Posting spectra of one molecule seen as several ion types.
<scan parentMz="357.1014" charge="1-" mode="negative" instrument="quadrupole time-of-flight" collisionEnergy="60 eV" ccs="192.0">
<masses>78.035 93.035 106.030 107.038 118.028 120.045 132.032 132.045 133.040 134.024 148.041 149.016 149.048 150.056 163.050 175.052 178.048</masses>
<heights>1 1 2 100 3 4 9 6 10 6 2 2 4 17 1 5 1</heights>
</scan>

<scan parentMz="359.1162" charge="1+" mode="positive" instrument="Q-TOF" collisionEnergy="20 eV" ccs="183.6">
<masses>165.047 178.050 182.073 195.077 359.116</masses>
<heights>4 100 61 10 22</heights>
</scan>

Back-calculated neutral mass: 358.1087 from 357.1014 as [M-H]-, 358.1089 from 359.1162 as [M+H]+.
{"formula": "C19H19ClN2O3", "fragments": "from the [M-H]- precursor, 150.056 C8H8NO2-, 134.024 C7H4NO2-, 133.040 C7H5N2O-, 132.045 C8H6NO-, 132.032 C7H4N2O-", "smiles": "CC(=O)Nc1ccc(O)c(C(=O)NCC2(c3cccc(Cl)c3)CC2)c1"}
